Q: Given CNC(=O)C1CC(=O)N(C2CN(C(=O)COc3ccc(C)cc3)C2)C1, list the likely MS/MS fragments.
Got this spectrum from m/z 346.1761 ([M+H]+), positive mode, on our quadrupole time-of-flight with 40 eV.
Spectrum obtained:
Tall (30-100%):
91.0547 [C7H7+], 96.0813 [C6H10N+], 121.0653 [C8H9O+], 126.0552 [C6H8NO2+]
Medium (5-30%):
68.0501 [C4H6N+], 86.0604 [C4H8NO+], 93.0704 [C7H9+], 94.0668 [C6H8N+], 95.0498 [C6H7O+], 97.0766 [C5H9N2+], 98.0607 [C5H8NO+], 114.0554 [C5H8NO2+], 122.0613 [C7H8NO+], 124.0759 [C7H10NO+], 140.0710 [C7H10NO2+], 152.0707 [C8H10NO2+], 155.0818 [C7H11N2O2+], 169.0970 [C8H13N2O2+], 181.0975 [C9H13N2O2+], 199.1081 [C9H15N2O3+]
